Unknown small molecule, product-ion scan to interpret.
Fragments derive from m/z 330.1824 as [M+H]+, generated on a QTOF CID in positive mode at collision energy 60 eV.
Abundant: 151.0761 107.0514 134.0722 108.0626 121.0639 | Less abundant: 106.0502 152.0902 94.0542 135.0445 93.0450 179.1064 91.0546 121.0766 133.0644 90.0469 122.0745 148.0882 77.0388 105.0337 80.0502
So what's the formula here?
C18H23N3O3
Which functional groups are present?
methoxy, benzene ring, pyridine, morpholine
Identify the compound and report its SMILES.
c1(OC)cc(CNc2ccc(N3CCOCC3)nc2)ccc1OC
